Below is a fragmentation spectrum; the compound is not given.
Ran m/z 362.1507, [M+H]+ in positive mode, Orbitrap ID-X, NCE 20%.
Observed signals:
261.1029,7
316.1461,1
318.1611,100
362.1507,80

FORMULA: C18H20FN3O4
SMILES: CC1COc2c(N3CCN(C)CC3)c(F)cc3c(=O)c(C(=O)O)cn1c23
NAME: Levofloxacin
